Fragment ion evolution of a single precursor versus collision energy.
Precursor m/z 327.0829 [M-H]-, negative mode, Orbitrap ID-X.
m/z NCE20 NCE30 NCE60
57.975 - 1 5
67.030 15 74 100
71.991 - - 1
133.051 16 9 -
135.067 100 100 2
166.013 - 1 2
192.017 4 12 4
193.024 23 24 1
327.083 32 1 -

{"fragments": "67.030 C3H3N2-", "formula": "C15H13FN6S", "smiles": "Fc1ccc(-c2cn3nc(NCCn4ccnc4)sc3n2)cc1"}
